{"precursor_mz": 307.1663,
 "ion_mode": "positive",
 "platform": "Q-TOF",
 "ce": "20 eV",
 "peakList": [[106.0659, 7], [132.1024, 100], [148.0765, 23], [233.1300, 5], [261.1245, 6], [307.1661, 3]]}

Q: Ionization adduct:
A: [M+H]+
Q: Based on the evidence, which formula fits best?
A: C16H22N2O4
Q: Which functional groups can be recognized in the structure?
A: ester; amide; benzene ring
Q: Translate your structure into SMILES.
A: CCOC(=O)CN(CC)C(=O)Cc1ccc(NC(C)=O)cc1
